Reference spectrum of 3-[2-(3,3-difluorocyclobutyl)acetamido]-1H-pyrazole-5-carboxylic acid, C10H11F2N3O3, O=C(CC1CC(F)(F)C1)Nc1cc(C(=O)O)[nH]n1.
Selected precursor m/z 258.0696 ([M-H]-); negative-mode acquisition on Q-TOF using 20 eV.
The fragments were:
**Large (30-100%)** 173.054 258.070
**Medium (5-30%)** 82.041 128.052 214.081
**Small (0-5%)** 65.015 111.026 148.058 153.047 194.074
